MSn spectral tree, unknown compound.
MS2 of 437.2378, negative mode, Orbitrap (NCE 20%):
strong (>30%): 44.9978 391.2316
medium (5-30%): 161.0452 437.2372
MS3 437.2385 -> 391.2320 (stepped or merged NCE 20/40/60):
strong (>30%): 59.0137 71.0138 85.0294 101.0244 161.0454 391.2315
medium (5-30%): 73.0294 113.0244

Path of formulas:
C20H37O10- -(CH2O2)-> C19H35O8-
adduct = [M+HCOO]-
formula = C19H36O8
smiles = C1C(O)CC(COC2OC(CO)C(O)C(O)C2O)C(CCC(C)O)C1(C)C
